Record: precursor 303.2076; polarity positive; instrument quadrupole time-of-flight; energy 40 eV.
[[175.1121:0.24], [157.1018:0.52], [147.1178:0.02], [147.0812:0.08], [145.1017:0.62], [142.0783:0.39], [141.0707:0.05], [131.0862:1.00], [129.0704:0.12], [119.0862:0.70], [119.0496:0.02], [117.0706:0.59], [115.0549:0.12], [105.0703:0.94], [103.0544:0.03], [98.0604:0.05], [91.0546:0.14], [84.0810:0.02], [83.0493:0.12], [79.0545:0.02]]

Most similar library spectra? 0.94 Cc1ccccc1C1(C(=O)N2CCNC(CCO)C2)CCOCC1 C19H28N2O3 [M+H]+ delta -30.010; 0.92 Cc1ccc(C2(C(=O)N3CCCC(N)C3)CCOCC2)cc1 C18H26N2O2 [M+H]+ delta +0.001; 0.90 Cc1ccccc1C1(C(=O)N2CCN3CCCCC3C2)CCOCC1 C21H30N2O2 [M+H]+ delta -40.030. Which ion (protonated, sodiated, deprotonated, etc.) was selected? [M+H]+. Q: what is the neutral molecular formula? C18H26N2O2. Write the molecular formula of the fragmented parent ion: C18H27N2O2+. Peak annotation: 131.0862 C10H11+, 119.0862 C9H11+, 105.0703 C8H9+. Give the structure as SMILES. Cc1ccccc1C1(C(=O)NCC2CC(N)C2)CCOCC1.
